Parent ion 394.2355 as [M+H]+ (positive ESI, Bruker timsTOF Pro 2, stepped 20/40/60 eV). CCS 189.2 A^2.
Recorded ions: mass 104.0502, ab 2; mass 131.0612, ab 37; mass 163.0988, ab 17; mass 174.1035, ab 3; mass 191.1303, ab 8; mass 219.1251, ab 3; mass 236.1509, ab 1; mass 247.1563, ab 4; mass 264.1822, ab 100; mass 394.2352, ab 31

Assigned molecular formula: C21H27N7O
Please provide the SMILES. Cc1nc(C(=O)N(C)C)nc(N2CCC(NCc3ccc4[nH]cnc4c3)C2)c1C
